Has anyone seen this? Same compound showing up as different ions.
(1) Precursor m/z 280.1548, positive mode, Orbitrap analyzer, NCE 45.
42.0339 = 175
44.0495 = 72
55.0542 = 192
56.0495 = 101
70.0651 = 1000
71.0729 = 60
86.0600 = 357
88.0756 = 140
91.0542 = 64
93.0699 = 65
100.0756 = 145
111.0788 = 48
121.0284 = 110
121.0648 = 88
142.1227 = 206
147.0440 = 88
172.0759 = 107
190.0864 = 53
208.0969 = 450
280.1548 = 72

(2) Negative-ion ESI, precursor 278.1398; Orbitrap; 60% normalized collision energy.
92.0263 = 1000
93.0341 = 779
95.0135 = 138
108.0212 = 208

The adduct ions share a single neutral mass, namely 279.1475 from 280.1548 as [M+H]+, 279.1471 from 278.1398 as [M-H]-.
Q: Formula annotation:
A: C15H21NO4
Q: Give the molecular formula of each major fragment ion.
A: from the [M-H]- precursor, 108.0212 C6H4O2-, 93.0341 C6H5O-, 92.0263 C6H4O-
Q: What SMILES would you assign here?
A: c1c(OCCN2CCOCC2CC)cccc1C(=O)O
